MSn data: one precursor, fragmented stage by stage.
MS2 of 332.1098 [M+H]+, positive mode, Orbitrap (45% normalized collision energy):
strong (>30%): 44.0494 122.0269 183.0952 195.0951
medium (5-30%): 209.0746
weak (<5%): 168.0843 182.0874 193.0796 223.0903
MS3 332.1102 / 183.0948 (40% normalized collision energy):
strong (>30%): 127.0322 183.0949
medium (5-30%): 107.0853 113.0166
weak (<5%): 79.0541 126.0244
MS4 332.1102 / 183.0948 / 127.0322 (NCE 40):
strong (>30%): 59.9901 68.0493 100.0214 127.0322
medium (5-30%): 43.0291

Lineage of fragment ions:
C13H22N3O3S2+, minus C4H7NO3S gives C9H15N2S+, minus C4H8 gives C5H7N2S+
1. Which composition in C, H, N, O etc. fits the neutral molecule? C13H21N3O3S2
2. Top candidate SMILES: CCC1CCc2nc(NC(=O)CN(C)S(C)(=O)=O)sc2C1
